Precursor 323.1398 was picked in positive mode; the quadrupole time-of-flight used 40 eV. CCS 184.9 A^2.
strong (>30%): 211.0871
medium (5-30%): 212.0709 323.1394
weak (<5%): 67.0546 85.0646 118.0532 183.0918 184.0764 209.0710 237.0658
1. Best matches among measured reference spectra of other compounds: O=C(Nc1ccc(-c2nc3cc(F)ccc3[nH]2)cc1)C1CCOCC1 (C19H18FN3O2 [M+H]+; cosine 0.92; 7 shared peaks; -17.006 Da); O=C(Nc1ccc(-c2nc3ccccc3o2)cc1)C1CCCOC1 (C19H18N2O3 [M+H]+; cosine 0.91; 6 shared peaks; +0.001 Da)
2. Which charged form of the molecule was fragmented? [M+H]+
3. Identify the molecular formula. C19H18N2O3
4. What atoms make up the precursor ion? C19H19N2O3+
5. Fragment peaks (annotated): 211.0871 C13H11N2O+; 209.0710 C13H9N2O+
6. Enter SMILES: O=C(Nc1ccc(-c2nc3ccccc3o2)cc1)C1CCOCC1
